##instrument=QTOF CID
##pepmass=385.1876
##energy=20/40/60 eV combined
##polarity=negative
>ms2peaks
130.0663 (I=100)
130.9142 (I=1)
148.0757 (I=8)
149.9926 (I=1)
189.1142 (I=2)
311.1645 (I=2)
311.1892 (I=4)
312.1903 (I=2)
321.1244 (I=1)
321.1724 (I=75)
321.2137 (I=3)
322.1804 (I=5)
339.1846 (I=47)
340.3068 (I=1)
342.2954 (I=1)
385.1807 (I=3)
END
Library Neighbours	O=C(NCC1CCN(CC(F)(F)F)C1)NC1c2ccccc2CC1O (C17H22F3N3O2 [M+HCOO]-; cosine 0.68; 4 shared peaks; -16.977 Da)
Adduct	[M+HCOO]-
Formula	C19H24N4O2
Groups	alcohol, urea, benzene ring, pyrazole
Smiles	C1CCC(n2ccc(CNC(=O)NC3c4ccccc4CC3O)n2)C1
